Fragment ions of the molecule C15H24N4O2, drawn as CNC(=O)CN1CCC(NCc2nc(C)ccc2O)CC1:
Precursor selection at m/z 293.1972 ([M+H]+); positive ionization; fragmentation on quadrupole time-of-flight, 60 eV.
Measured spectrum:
30-100% at m/z 94.065 [C6H8N+] / 96.081 [C6H10N+] / 122.060 [C7H8NO+].
5-30% at m/z 77.040 [C6H5+] / 84.081 [C5H10N+] / 93.057 [C6H7N+] / 101.071 [C4H9N2O+].
0-5% at m/z 68.049 [C4H6N+] / 70.066 [C4H8N+] / 79.054 [C6H7+] / 80.049 [C5H6N+] / 81.057 [C5H7N+] / 95.049 [C6H7O+] / 124.075 [C7H10NO+].
